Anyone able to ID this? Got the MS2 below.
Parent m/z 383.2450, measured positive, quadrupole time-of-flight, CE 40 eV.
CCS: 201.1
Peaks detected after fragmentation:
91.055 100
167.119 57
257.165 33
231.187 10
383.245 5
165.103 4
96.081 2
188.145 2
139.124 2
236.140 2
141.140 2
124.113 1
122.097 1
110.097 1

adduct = [M+H]+
formula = C22H30N4O2
smiles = CCc1onc(C)c1NC(=O)N1CCC2(CCN(Cc3ccccc3)CC2)C1
